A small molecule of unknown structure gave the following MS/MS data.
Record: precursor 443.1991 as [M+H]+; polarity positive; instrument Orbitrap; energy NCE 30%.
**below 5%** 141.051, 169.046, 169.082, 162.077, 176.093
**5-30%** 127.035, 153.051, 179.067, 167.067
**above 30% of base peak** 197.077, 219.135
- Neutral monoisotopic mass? 442.1929
- Parent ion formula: C22H25F2N6O2+
- m/z 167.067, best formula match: C10H9F2+
- Single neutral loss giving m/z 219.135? C12H10F2O2
- Predicted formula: C22H24F2N6O2
- Suggested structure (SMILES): CC1CN(C(=O)C2(c3ccc(F)cc3F)CCOCC2)CCN1c1nccn2cnnc12
